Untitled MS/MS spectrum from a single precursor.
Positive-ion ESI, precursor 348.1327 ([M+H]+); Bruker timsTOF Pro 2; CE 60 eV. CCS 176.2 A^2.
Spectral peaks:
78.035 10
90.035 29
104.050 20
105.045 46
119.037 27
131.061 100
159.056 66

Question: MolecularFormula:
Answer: C18H16F3N3O
Question: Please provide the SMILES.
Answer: Cc1nc(C(=O)N(C)Cc2cccc(C(F)(F)F)c2)c2ccccn12
